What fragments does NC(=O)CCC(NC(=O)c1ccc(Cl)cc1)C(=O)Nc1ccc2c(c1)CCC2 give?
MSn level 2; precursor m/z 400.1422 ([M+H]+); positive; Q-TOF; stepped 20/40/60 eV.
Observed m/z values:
big peaks (> 30 %): 84.045 [C4H6NO+] / 138.994 [C7H4ClO+] / 156.021 [C7H7ClNO+] / 239.060 / 267.053 [C12H12ClN2O3+]. mid-size peaks (5–30 %): 83.061 [C4H7N2+] / 123.021 / 130.049 / 144.058 / 177.117 / 400.136.
Ion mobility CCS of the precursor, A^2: 289.5
